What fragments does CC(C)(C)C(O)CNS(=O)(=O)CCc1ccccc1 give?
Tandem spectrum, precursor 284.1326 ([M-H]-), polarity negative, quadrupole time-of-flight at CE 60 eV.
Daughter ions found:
(64.9702; 100) HO2S-
(63.9628; 94) O2S-
(79.9811; 33) H2NO2S-
(114.0919; 14) C6H12NO-
(75.9886; 10)
CCS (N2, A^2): 173.1
